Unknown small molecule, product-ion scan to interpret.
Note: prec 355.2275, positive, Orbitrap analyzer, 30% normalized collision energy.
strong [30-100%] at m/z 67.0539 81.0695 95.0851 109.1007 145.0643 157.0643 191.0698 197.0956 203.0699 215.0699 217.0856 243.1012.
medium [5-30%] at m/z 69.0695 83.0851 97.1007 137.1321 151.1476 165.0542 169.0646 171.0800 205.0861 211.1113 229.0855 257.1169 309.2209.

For [M+H-2H2O]+ the neutral molecule weighs 355.2275 + 35.0139 = 390.2414.
Formula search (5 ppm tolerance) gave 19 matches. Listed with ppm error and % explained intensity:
C16H34N6O3S +0.1 ppm, 80%
C23H34O5 +1.9 ppm, 100%
C21H36F2O2S +2.4 ppm, 76%
m/z 309.2209 unexplained by C16H34N6O3S; explained by C23H34O5 as C22H29O+.
Top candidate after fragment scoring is C23H34O5 at +1.9 ppm with RDBE 7.
Fragment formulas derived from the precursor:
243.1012 C15H15O3+, loss of C8H16
217.0856 C13H13O3+, loss of C10H18
215.0699 C13H11O3+, loss of C10H20
203.0699 C12H11O3+, loss of C11H20
157.0643 C11H9O+, loss of C12H22O2
95.0851 C7H11+, loss of C16H20O3
81.0695 C6H9+, loss of C17H22O3
Matched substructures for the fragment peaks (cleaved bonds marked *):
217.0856 *CC1Cc2c(cccc2OCC(=O)O)CC1*
215.0699 *CC1Cc2c(cccc2OCC(=O)O)CC1*
203.0699 *C1Cc2cccc(OCC(=O)O)c2CC1*
95.0851 *CC(*)CCCCC
Hit: Treprostinil, C23H34O5, CCCCCC(O)CCC1C(O)CC2Cc3c(cccc3OCC(=O)O)CC21
Class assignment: Benzene and substituted derivatives / Phenoxyacetic acid derivatives
